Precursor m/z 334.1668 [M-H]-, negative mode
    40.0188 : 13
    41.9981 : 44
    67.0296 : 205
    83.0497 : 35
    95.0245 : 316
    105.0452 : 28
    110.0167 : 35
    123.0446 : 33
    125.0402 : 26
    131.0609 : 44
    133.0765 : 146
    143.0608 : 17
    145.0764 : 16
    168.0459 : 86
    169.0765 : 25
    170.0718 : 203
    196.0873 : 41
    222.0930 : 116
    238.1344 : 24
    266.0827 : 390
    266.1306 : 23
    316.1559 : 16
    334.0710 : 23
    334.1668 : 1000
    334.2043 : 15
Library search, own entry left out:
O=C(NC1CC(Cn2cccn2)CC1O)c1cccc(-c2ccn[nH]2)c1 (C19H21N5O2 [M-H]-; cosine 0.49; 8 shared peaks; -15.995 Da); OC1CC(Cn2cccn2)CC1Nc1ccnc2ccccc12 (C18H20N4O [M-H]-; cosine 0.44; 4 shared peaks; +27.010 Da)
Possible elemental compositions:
C19H29NS2 (-0.2 ppm), C19H21N5O (-1.6 ppm), C14H21F4N5 (+2.3 ppm), C11H23ClFN9 (-2.5 ppm); 12 CHNOPSFCl formulas within 5 ppm
Based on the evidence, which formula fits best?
C19H21N5O
Elucidated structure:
OC(c1ncc[nH]1)C1CCN(c2cnc(-c3ccccc3)cn2)CC1
Instrument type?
Orbitrap ID-X
CE:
merged NCE 20/45/60
